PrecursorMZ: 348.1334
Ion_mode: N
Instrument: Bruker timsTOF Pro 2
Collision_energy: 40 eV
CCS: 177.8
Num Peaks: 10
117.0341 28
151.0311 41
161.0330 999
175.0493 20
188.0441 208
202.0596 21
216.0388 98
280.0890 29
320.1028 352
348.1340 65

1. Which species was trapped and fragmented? [M-H]-
2. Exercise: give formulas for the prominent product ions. 320.1028 C16H13F3N3O-, 188.0441 C7H5F3N3-, 161.0330 C6H4F3N2-
3. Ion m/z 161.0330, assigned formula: C6H4F3N2-
4. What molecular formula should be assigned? C18H18F3N3O
5. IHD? 10
6. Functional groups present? amide, benzene ring, pyrazole, trifluoromethyl
7. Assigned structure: O=C(N1CCc2[nH]nc(C(F)(F)F)c2C1)C1(c2ccccc2)CCC1
